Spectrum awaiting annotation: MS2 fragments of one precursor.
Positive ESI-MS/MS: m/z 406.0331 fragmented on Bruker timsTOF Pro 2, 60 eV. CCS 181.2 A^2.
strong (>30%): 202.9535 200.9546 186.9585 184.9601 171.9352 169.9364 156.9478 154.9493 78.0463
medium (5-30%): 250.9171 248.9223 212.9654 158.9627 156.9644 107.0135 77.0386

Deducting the [M+H]+ adduct from the precursor gives 406.0331 - 1.0073 = 405.0258 Da.
Allowing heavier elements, C15H20BrNO5S fits at +3.1 ppm (RDBE 6).
Product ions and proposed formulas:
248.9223 C7H6BrO3S+, loss of C8H15NO2
184.9601 C7H6BrO+, loss of C8H15NO4S
169.9364 C6H3BrO+, loss of C9H18NO4S
156.9644 C6H6Br+, loss of C9H15NO5S
154.9493 C6H4Br+, loss of C9H17NO5S
107.0135 C6H3O2+, loss of C9H18BrNO3S
78.0463 C6H6+, loss of C9H15BrNO5S
77.0386 C6H5+, loss of C9H16BrNO5S; phenyl
Structure: CCOC(=O)C1CCCN(S(=O)(=O)c2ccc(Br)c(OC)c2)C1 (C15H20BrNO5S).
